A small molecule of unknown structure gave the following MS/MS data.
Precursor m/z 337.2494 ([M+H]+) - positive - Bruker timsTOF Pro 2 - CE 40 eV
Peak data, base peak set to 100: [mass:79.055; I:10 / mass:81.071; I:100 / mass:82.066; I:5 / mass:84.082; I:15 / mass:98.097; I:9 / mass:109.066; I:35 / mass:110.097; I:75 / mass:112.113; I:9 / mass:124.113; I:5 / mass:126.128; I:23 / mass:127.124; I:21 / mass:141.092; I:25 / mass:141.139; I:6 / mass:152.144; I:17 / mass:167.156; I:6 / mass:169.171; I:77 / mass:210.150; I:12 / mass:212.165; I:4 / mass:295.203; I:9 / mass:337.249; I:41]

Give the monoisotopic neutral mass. 336.2413. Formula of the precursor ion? C19H33N2O3+. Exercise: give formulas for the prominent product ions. 169.171 C10H21N2+; 152.144 C10H18N+; 141.092 C8H13O2+; 127.124 C7H15N2+; 126.128 C8H16N+; 110.097 C7H12N+; 109.066 C7H9O+; 81.071 C6H9+. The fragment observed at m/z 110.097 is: C7H12N+. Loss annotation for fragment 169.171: C9H12O3. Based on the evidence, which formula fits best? C19H32N2O3. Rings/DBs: 5. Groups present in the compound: ester; amide; methoxy; tertiary amine; pyrrolidine. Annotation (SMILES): COC(=O)C1CCC(C(=O)N2CCC3CCC(C2)N3C(C)C)CC1. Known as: methyl (1r,4r)-4-[9-(propan-2-yl)-3,9-diazabicyclo[4.2.1]nonane-3-carbonyl]cyclohexane-1-carboxylate.
